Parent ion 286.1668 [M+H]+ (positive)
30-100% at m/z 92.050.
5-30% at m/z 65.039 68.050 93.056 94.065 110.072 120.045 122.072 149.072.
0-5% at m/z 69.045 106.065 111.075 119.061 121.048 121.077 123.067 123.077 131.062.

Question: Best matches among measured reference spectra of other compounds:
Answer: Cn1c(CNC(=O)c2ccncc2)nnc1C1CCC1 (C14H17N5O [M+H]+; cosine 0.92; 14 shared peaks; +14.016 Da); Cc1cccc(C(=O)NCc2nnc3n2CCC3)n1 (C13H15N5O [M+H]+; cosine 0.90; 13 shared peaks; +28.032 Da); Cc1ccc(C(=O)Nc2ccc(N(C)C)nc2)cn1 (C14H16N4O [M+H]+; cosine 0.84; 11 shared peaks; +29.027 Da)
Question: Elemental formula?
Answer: C15H19N5O
Question: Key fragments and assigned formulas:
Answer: 149.072 C8H9N2O+; 122.072 C6H8N3+; 121.077 C7H9N2+; 120.045 C7H6NO+; 110.072 C5H8N3+; 94.065 C6H8N+; 92.050 C6H6N+
Question: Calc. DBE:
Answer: 9
Question: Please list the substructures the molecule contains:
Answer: amide, pyridine
Question: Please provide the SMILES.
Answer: C1(c2nnc(CNC(=O)c3cncc(C)c3)n2C)CCC1
Question: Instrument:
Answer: Bruker timsTOF Pro 2
Question: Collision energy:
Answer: 60 eV
Question: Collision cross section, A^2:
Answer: 174.4
